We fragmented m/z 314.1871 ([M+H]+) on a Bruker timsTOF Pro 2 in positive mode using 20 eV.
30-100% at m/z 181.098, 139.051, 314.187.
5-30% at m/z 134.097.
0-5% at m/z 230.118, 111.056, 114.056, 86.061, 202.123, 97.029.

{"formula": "C18H23N3O2", "smiles": "CC(C)c1noc(CCCC(=O)N2c3ccccc3CC2C)n1"}
